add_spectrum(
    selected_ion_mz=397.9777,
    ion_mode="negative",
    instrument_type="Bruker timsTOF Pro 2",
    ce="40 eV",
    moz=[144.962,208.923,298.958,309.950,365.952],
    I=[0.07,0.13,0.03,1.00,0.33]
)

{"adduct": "[M-H]-", "formula": "C15H11Cl2N3O4S", "smiles": "COC(=O)c1n[nH]c2ccc(NS(=O)(=O)c3ccc(Cl)c(Cl)c3)cc12"}
